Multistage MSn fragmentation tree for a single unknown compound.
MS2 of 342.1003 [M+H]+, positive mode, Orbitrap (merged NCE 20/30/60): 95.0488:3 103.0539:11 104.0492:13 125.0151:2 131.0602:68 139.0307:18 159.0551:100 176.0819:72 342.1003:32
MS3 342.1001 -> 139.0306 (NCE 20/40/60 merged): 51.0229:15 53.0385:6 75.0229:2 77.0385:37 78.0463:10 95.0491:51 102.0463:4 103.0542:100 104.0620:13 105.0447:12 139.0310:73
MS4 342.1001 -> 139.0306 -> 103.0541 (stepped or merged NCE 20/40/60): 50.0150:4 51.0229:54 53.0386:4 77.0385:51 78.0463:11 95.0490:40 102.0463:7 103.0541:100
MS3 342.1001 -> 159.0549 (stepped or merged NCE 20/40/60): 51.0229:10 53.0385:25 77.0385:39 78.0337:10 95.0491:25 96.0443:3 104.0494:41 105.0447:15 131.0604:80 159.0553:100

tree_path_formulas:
C18H17ClN3O2+ -(C10H9N3O2)-> C8H8Cl+ -(ClH)-> C8H7+
C18H17ClN3O2+ -(C9H10ClNO)-> C9H7N2O+
FORMULA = C18H16ClN3O2
SMILES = O=C(CCc1cccc(Cl)c1)NCc1nccnc1-c1ccco1
